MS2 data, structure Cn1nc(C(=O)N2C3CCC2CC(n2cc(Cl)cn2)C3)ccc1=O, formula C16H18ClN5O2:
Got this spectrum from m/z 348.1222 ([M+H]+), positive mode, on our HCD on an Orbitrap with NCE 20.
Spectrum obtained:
# above 30% of base peak
246.1237 [C13H16N3O2+], 348.1224 [C16H19ClN5O2+]
# 5-30%
93.0694 [C7H9+], 110.0960 [C7H12N+], 154.0607 [C6H8N3O2+], 155.0446
# below 5%
137.0348 [C6H5N2O2+]
